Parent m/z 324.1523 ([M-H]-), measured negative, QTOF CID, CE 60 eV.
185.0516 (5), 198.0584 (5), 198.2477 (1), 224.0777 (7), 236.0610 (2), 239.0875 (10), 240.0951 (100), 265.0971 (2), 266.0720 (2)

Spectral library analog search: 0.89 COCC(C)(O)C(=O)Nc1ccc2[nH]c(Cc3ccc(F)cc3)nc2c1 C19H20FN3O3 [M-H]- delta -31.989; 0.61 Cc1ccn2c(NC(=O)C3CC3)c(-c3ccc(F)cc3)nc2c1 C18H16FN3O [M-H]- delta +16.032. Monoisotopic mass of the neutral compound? 325.1590. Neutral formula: C19H20FN3O. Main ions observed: 240.0951 C14H11FN3-. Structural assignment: CC(=O)Nc1c(C)cccc1-c1nc2ccc(F)cc2n1C(C)C. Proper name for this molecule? N-{2-[6-fluoro-1-(propan-2-yl)-1H-1,3-benzodiazol-2-yl]-6-methylphenyl}acetamide.
